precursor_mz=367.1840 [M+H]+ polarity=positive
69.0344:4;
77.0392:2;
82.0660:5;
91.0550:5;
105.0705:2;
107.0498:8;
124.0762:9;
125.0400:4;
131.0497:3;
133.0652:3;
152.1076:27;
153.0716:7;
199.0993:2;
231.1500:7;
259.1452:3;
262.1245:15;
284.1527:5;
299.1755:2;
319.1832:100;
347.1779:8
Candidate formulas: C19H24F2N2O3 (+3.3 ppm), C12H27FN8S2 (-4.6 ppm), C18H26N2O6 (-6.5 ppm), C22H23FN2O2 (+6.5 ppm); 59 CHNOPSFCl formulas within 10 ppm
Which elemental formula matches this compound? C19H24F2N2O3
Which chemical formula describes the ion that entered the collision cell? C19H25F2N2O3+
Peak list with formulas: 347.1779 C19H24FN2O3+; 125.0400 C7H6FO+; 124.0762 C7H10NO+; 82.0660 C5H8N+; 69.0344 C4H5O+
What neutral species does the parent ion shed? FH (hydrogen fluoride) to 347.1779
Predicted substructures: amide, benzene ring, piperidine
What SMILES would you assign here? C1CN(C(=O)C(F)(F)c2ccccc2OCC)CCC1NC(=O)C1CC1
Instrument: Bruker timsTOF Pro 2
Energy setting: 20/40/60 eV combined
CCS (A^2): 178.3
